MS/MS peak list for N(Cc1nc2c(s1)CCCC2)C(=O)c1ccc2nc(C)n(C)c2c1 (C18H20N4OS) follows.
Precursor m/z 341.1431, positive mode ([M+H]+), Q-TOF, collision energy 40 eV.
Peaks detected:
(202.098,100)
(341.144,21)
(146.085,13)
(140.054,11)
(173.071,6)
(190.098,4)
(172.088,2)
(145.077,2)
CCS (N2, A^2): 195.4
